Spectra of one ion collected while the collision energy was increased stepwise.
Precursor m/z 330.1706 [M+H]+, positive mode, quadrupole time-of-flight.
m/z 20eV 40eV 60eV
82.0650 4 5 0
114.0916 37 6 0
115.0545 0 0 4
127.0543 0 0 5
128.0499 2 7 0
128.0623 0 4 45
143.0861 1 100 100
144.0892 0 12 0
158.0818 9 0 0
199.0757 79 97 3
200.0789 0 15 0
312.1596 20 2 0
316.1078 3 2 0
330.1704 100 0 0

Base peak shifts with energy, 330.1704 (C19H24NO4+) first, then 143.0861 (C11H11+) at the top of the ramp.
Annotate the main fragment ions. 312.1596 C19H22NO3+, 199.0757 C13H11O2+, 143.0861 C11H11+, 128.0623 C10H8+, 114.0916 C6H12NO+. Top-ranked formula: C19H23NO4. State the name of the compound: [(2S,4S)-1-[5-(4-ethylphenyl)furan-2-carbonyl]-4-methoxypyrrolidin-2-yl]methanol. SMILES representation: CCc1ccc(-c2ccc(C(=O)N3CC(OC)CC3CO)o2)cc1.
